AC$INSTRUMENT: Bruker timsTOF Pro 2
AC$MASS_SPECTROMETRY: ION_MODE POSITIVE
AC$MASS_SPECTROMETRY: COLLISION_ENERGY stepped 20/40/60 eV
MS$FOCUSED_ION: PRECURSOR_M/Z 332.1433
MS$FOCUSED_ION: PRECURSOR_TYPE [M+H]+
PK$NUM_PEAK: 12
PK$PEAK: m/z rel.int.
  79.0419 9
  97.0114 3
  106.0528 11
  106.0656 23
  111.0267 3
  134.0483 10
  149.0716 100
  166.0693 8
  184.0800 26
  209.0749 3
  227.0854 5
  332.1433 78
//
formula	C17H21N3O2S
smiles	CC1CN(C(=O)NC(C)c2cccnc2)CC(c2ccsc2)O1
